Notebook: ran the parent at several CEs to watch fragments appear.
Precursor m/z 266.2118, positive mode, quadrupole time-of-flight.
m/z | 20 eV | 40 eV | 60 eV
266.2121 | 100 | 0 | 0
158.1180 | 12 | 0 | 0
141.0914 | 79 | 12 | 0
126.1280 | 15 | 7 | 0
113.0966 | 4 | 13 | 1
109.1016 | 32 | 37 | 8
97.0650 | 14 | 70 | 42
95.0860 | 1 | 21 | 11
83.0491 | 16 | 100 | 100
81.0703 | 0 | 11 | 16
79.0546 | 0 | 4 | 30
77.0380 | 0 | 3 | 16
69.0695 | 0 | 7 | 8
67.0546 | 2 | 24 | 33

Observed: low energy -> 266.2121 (C16H28NO2+) base peak; high energy -> 83.0491 (C5H7O+) base peak.
Precursor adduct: [M+H-H2O]+. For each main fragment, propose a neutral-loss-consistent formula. 158.1180 C8H16NO2+; 141.0914 C8H13O2+; 126.1280 C8H16N+; 113.0966 C7H13O+; 109.1016 C8H13+; 97.0650 C6H9O+; 95.0860 C7H11+; 83.0491 C5H7O+. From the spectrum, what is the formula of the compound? C16H29NO3. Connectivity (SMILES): C(NC(=O)C(C)C1CCOCC1)C1(C)CCCCC1O.
